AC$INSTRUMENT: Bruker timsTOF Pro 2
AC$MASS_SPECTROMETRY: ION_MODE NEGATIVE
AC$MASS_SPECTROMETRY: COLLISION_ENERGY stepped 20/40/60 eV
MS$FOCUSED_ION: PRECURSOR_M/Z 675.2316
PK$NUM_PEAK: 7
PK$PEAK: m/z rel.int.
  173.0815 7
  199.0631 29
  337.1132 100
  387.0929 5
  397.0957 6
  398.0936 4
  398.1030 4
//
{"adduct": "[2M-H]-", "formula": "C18H18N4OS", "smiles": "CSc1ccc(CC(=O)Nc2cccc(-c3n[nH]c(C)n3)c2)cc1"}
